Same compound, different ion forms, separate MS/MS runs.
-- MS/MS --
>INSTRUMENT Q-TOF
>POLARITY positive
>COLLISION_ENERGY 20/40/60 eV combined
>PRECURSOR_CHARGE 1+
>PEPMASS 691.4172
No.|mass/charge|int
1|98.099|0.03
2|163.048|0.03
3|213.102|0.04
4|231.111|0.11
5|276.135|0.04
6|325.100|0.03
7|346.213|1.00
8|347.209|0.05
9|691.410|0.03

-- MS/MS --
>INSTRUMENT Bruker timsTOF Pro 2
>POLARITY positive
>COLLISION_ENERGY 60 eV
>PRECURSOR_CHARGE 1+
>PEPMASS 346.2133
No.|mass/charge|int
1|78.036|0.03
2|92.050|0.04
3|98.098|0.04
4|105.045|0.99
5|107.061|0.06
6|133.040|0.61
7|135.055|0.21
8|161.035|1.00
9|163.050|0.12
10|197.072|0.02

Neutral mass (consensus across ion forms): 345.2050 from 691.4172 as [2M+H]+; 345.2060 from 346.2133 as [M+H]+
formula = C19H27N3O3
fragments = from the [M+H]+ precursor, 163.050 C8H7N2O2+, 161.035 C8H5N2O2+, 135.055 C7H7N2O+, 133.040 C7H5N2O+, 105.045 C6H5N2+
smiles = CN(CC1CC(O)C1)C(=O)c1cccc2[nH]c(=O)n(CC(C)(C)C)c12
